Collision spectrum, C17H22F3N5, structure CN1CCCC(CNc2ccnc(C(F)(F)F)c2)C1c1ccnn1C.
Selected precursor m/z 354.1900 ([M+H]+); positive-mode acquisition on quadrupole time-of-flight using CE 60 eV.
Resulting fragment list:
```
- 78.035   30 "C5H4N+"
- 83.061   28 "C4H7N2+"
- 95.061   134 "C5H7N2+"
- 98.097   30 "C6H12N+"
- 101.020   34
- 105.045   160 "C6H5N2+"
- 128.031   89 "C6H4F2N+"
- 135.035   49 "C7H4FN2+"
- 149.108   29 "C9H13N2+"
- 155.042   999 "C7H5F2N2+"
- 173.053   27
- 175.048   536 "C7H6F3N2+"
```
